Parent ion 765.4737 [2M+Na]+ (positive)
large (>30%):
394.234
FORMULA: C19H29N7O
INSTRUMENT: Bruker timsTOF Pro 2
COLLISION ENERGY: stepped 20/40/60 eV
CCS: 274.3
